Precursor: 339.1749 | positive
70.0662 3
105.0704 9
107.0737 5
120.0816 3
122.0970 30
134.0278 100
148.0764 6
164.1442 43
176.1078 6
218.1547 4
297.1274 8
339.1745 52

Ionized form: [M+H]+
Formulas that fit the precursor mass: C14H24F6O2 (-1.3 ppm), C17H26N2O3S (+3.6 ppm), C15H23FN6S (-3.8 ppm), C14H24F2N2O5 (+6.8 ppm); 41 CHNOPSFCl formulas within 10 ppm
Formula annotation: C17H26N2O3S
Identify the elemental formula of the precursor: C17H27N2O3S+
NEUTRAL_LOSSES: C3H6 (propene) to 297.1274
Enter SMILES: Cc1ccc(C)c(N(C(=O)CCN2CCCS2(=O)=O)C(C)C)c1
MS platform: Bruker timsTOF Pro 2
Collision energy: 20/40/60 eV combined
